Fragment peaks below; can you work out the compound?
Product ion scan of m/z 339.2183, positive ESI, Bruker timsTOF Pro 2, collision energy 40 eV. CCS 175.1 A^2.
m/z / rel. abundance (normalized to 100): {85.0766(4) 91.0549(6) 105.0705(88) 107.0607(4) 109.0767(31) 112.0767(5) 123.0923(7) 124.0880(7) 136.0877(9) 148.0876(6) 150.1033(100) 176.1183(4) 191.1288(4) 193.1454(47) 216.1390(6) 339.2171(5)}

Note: [M+H]+ assumed; M = 339.2183 - 1.0073 = 338.2110 Da.
Considering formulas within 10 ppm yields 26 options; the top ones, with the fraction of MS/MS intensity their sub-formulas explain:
C20H26N4O +1.1 ppm, 97%
C17H27FN4O2 -2.3 ppm, 97%
C18H31N2O2P -3.8 ppm, 46%
C13H23FN10 +5.6 ppm, 94%
C17H30N4OS -8.9 ppm, 97%
Tie-break: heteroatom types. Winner C20H26N4O (+1.1 ppm, RDBE 10); runner-up C17H27FN4O2 needs more element kinds.
Product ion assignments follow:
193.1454 C10H17N4+, loss of C10H10O
150.1033 C8H12N3+, loss of C12H15NO
136.0877 C7H10N3+, loss of C13H17NO
109.0767 C6H9N2+, loss of C14H18N2O
105.0705 C8H9+, loss of C12H18N4O
Fragment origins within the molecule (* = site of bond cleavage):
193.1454 *N1CCN(c2nc(C)cnc2C)CC1
109.0767 *c1nc(C)cnc1C
105.0705 *C(C)c1ccccc1
It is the C20H26N4O compound drawn as Cc1cnc(C)c(N2CCN(C(=O)CC(C)c3ccccc3)CC2)n1.
